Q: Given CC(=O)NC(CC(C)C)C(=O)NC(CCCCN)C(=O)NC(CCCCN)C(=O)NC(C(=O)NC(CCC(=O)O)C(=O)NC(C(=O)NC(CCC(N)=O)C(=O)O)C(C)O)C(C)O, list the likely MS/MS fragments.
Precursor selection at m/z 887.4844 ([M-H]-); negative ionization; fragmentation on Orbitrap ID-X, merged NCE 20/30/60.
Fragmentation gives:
large, above 30% of base peak: 124.0400; 127.0508; 128.0349; 140.0826; 141.0666; 167.0457; 185.0559; 201.1356; 230.0204; 257.1972; 299.2077; 313.1139; 484.3218; 799.4280; 887.4813
